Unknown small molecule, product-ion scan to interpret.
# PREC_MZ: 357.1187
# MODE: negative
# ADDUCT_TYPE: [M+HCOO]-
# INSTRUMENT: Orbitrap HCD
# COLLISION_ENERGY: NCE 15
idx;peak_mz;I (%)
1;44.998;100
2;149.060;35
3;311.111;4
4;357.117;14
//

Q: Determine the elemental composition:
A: C15H20O7
Q: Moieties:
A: alcohol, glycoside, benzene ring
Q: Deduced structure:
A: OCC=Cc1ccc(OC2OC(CO)C(O)C(O)C2O)cc1
Q: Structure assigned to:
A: p-Coumaryl alcohol 4-O-glucoside
